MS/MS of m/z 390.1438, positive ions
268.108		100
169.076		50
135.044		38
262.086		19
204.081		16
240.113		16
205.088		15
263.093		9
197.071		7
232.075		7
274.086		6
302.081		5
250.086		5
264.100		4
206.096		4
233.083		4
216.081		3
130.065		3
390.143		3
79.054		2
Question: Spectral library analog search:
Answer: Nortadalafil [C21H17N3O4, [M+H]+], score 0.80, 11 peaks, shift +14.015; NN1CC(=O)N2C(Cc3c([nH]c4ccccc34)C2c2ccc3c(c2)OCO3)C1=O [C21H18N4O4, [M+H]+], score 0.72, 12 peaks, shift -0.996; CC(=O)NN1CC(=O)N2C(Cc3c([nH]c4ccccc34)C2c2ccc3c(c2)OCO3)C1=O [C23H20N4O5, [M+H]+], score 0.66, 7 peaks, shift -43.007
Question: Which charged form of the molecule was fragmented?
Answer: [M+H]+
Question: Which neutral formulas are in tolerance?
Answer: C13H25ClFN3O7 (0.0 ppm), C22H19N3O4 (-2.7 ppm), C14H21ClFN7O3 (-3.4 ppm); 58 CHNOPSFCl formulas within 5 ppm
Question: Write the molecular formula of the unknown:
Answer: C22H19N3O4
Question: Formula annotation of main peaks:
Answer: 268.108 C15H14N3O2+; 262.086 C17H12NO2+; 204.081 C15H10N+; 169.076 C11H9N2+; 135.044 C8H7O2+
Question: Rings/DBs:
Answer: 15
Question: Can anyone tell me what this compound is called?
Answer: Tadalafil
Question: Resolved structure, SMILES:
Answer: CN1CC(=O)N2C(Cc3c([nH]c4ccccc34)C2c2ccc3c(c2)OCO3)C1=O
Question: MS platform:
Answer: Orbitrap ID-X
Question: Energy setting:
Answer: merged NCE 20/30/60
